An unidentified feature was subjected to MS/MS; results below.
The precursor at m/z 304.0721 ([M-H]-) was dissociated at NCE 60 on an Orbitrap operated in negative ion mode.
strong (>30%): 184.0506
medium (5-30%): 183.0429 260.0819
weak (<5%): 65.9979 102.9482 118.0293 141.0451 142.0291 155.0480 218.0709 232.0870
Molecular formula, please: C17H11N3O3. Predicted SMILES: O=C(O)c1cccc(Nc2ncnc3c2oc2ccccc23)c1.
